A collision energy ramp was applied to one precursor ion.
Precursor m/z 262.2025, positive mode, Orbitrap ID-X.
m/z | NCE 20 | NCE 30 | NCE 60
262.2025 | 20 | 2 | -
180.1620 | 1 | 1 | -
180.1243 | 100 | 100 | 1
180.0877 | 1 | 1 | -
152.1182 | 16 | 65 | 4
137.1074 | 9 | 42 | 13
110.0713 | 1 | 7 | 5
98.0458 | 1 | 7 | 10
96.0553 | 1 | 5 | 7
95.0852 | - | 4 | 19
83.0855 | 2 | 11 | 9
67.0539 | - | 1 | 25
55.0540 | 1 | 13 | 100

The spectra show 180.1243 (C8H14N5+) as the strongest signal at low energy, with 55.0540 (C4H7+) taking its place at high energy.
- Ion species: [M+H]+
- Peak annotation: 180.1243 C8H14N5+; 98.0458 C2H4N5+; 95.0852 C7H11+; 83.0855 C6H11+; 67.0539 C5H7+; 55.0540 C4H7+
- Anyone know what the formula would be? C14H23N5
- Proposed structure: C1CCC(n2nnnc2N2CCC(C3CC3)C2)CC1
